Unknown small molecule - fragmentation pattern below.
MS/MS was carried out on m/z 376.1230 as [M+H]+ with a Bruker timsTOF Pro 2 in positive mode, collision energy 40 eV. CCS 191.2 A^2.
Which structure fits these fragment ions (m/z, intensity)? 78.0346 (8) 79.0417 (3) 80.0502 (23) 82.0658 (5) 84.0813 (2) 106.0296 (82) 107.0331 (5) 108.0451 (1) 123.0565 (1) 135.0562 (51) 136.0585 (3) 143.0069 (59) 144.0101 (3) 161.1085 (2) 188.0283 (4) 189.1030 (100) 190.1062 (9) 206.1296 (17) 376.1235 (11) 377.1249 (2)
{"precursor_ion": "C19H20ClFN3O2+", "formula": "C19H19ClFN3O2", "rdbe": "11", "groups": "amide; benzene ring; pyridine; piperidine; aryl fluoride; aryl chloride", "name": "2-(2-chloro-6-fluorophenyl)-N-[1-(pyridine-4-carbonyl)piperidin-4-yl]acetamide", "smiles": "O=C(Cc1c(F)cccc1Cl)NC1CCN(C(=O)c2ccncc2)CC1"}
